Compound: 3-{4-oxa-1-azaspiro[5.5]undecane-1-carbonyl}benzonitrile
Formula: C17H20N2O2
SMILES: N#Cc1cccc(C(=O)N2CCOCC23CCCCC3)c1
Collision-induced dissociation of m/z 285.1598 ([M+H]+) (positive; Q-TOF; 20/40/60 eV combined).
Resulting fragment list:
285.1603:13 (C17H21N2O2+)
191.0820:15 (C10H11N2O2+)
174.0556:21 (C10H8NO2+)
173.0720:93 (C10H9N2O+)
130.0309:100 (C8H4NO+)
129.0453:7 (C8H5N2+)
120.0452:3 (C7H6NO+)
102.0347:62 (C7H4N+)
95.0864:16 (C7H11+)
75.0238:4 (C6H3+)
CCS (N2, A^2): 170.9
